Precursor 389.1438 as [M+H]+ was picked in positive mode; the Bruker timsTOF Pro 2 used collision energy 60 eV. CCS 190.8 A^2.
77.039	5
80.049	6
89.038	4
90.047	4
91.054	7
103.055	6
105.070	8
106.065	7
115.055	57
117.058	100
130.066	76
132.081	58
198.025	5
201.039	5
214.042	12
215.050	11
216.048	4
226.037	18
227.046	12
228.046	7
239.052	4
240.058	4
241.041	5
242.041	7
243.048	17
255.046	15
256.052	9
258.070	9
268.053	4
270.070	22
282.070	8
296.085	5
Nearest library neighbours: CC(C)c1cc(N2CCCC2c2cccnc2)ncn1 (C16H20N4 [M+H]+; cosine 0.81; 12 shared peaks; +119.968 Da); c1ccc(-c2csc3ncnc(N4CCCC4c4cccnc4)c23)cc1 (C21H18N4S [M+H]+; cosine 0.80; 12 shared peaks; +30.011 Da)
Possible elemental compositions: C18H23ClF2N2O3 (0.0 ppm), C10H23F2N8O2PS (-1.3 ppm), C22H20N4OS (+1.9 ppm), C17H18ClFN8 (+9.9 ppm); 126 CHNOPSFCl formulas within 10 ppm
Top-ranked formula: C22H20N4OS
State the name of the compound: 3-{1-[5-(4-methoxyphenyl)thieno[2,3-d]pyrimidin-4-yl]pyrrolidin-2-yl}pyridine
Which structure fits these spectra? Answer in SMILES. COc1ccc(-c2csc3ncnc(N4CCCC4c4cccnc4)c23)cc1
